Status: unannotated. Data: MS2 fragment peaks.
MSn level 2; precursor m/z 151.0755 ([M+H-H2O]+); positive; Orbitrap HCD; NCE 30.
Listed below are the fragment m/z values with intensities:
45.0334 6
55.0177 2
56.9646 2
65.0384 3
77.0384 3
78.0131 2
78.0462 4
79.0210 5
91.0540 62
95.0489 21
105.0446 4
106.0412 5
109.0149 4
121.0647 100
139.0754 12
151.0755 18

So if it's [M+H-H2O]+, the molecule itself is 151.0755 + 17.0033 = 168.0788 Da.
Entry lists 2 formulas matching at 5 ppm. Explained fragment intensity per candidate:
C9H12O3 +0.9 ppm, 93%
Of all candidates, C9H12O3 explains the product ions best (+0.9 ppm, RDBE 4).
Peak-by-peak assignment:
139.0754 C8H11O2+, loss of C
121.0647 C8H9O+, loss of formaldehyde (CH2O); methoxybenzyl
106.0412 C7H6O+, loss of C2H5O
95.0489 C6H7O+, loss of C3H4O
91.0540 C7H7+, loss of C2H4O2; benzyl/tropylium
78.0462 C6H6+, loss of C3H5O2
77.0384 C6H5+, loss of C3H6O2 (methyl acetate or propionic acid); phenyl
Record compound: 2,4-Dimethoxybenzyl alcohol [C9H12O3] COc1ccc(CO)c(OC)c1
Caveat: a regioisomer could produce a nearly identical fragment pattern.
